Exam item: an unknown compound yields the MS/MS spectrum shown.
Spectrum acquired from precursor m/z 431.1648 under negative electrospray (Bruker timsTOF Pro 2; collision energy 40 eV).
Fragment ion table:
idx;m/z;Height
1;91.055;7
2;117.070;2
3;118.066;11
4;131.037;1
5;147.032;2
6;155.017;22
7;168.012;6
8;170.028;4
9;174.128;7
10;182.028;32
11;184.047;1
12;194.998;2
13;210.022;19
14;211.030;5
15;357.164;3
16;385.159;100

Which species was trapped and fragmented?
[M+HCOO]-
How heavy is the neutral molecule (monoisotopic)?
386.1664
What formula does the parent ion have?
C22H27N2O5S-
For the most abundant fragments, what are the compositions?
385.159 C21H25N2O3S-, 210.022 C9H8NO3S-, 182.028 C8H8NO2S-, 155.017 C7H7O2S-, 118.066 C8H8N-
Assign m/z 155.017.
C7H7O2S-
Losses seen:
CH2O2 (formic acid from the adduct) to 385.159
Candidate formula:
C21H26N2O3S
Sum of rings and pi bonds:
10
Groups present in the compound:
amide; aniline nitrogen; benzene ring; piperidine
Structure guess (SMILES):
N1(C(=O)CNc2ccc(S(C)(=O)=O)cc2)CCC(Cc2ccccc2)CC1
